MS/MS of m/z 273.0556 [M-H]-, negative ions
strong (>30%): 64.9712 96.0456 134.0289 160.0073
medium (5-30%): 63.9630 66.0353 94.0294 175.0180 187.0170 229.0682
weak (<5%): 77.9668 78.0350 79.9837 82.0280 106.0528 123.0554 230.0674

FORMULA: C10H14N2O5S
GROUPS: carboxylic acid; sulfonamide; pyrrolidine
SMILES: Cc1noc(C)c1S(=O)(=O)N1CCC(C(=O)O)C1
NAME: 1-[(3,5-dimethyl-1,2-oxazol-4-yl)sulfonyl]pyrrolidine-3-carboxylic acid
INSTRUMENT: Bruker timsTOF Pro 2
COLLISION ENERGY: 40 eV
CCS: 155.1
